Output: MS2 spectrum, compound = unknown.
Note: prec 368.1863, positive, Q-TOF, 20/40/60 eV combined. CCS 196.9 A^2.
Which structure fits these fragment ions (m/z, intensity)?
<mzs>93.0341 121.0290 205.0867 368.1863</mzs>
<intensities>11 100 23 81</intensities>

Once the [M+H]+ adduct is accounted for, M = 368.1863 - 1.0073 = 367.1790 Da.
The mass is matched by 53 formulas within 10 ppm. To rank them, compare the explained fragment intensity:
C15H25N7O2S -0.1 ppm, 100%
C19H26FNO5 -1.3 ppm, 100%
C22H25NO4 +1.8 ppm, 100%
C12H23F2N7O4 +2.9 ppm, 100%
Tie-break: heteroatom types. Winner C22H25NO4 (+1.8 ppm, RDBE 11); runner-up C15H25N7O2S needs more element kinds.
Explaining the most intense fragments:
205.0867 C12H13O3+, loss of C10H13NO
121.0290 C7H5O2+, loss of C15H21NO2
93.0341 C6H5O+, loss of C16H21NO3
All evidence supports C22H25NO4 with the connectivity O=C(c1ccc(OC2CCOCC2)cc1)N1CC(O)CC1c1ccccc1.
